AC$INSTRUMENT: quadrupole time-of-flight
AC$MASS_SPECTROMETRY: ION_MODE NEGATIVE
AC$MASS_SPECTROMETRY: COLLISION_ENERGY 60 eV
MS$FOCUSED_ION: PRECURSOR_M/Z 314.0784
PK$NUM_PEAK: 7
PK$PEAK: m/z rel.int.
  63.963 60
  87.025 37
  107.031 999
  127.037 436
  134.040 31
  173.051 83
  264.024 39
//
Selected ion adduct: [M-H]-. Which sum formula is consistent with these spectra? C13H15F2N3O2S. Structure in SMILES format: CCc1nn(C)cc1NS(=O)(=O)c1cc(C)c(F)cc1F.
